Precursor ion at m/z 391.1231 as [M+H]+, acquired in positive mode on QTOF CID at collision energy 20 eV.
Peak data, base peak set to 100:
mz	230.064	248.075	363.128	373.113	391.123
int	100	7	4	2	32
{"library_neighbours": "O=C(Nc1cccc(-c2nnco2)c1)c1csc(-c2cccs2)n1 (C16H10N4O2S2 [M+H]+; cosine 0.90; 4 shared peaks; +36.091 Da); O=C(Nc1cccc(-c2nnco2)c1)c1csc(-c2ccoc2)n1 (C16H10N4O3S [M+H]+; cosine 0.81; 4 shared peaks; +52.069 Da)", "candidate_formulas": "C21H18N4O2S (+2.0 ppm), C17H22Cl2F2N4 (-8.0 ppm), C26H18N2S (-8.3 ppm); 158 CHNOPSFCl formulas within 10 ppm", "formula": "C21H18N4O2S", "fragments": "363.128 C20H19N4OS+, 230.064 C13H12NOS+", "smiles": "CC(C)c1ccc(-c2nc(C(=O)Nc3cccc(-c4nnco4)c3)cs2)cc1"}
